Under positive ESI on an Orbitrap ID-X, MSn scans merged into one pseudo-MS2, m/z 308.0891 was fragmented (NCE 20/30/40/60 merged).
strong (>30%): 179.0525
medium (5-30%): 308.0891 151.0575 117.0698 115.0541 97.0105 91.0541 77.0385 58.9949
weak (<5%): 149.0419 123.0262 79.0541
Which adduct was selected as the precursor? [M+H]+
How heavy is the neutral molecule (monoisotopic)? 307.0813
Formulas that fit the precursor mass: C9H20F2NO4PS (-0.2 ppm), C14H17N3OS2 (+1.7 ppm), C8H15Cl2N9 (-3.0 ppm), C19H14FNS (-4.2 ppm); 30 CHNOPSFCl formulas within 5 ppm
Molecular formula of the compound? C14H17N3OS2
rdbe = 8
Inferred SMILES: CCc1nnc(NC(=O)c2csc3c2CCC(C)C3)s1
